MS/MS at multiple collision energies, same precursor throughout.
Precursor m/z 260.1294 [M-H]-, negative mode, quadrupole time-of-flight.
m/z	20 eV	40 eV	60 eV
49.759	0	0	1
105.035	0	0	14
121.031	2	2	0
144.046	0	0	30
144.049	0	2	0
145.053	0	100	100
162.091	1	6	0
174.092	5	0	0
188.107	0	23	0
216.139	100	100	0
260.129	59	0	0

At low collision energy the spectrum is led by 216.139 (C14H18NO-); at high energy, 145.053 (C9H7NO-) takes over.
{"fragments": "216.139 C14H18NO-, 188.107 C12H14NO-, 145.053 C9H7NO-, 144.046 C9H6NO-, 105.035 C7H5O-", "formula": "C15H19NO3", "smiles": "C1CC(N(C(=O)c2cccc(C(=O)O)c2)C(C)C)C1"}
